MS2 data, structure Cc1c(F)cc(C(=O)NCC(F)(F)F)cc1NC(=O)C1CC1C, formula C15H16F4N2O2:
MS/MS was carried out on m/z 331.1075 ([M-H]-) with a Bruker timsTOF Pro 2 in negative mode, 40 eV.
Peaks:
| mz | rel. int. | label |
| :-: | :-: | :-: |
| 124.0569 | 100 | C7H7FN- |
| 189.0473 | 33 | C10H6FN2O- |
| 206.0986 | 31 | C12H13FNO- |
| 209.0528 | 21 | C10H7F2N2O- |
| 271.0887 | 18 | C15H12FN2O2- |
| 273.0841 | 18 | C15H11F2N2O- |
| 216.0828 | 10 | C13H11FNO- |
| 177.0470 | 9 | C9H6FN2O- |
